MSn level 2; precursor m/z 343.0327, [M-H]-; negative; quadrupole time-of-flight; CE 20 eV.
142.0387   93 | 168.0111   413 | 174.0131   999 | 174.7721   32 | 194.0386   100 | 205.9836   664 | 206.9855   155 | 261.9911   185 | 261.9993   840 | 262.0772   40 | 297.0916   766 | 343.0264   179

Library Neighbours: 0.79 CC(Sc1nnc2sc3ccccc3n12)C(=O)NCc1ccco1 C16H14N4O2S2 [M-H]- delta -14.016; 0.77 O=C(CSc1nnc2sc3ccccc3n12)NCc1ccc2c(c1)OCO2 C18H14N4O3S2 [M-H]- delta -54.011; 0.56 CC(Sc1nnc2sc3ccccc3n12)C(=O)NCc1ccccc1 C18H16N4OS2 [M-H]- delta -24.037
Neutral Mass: 344.0402
Candidate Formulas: C15H12N4O2S2 (-0.6 ppm), C21H10FO2P (-0.8 ppm), C11H12ClF3N2O5 (+3.8 ppm), C18H5F5N2 (+7.8 ppm), C10H10ClFN8OS (+8.4 ppm); 133 CHNOPSFCl formulas within 10 ppm
Formula: C15H12N4O2S2
Fragments: 205.9836 C8H4N3S2-, 174.0131 C8H4N3S-, 168.0111 C7H6NO2S-
Smiles: O=C(CSc1nnc2sc3ccccc3n12)NCc1ccco1
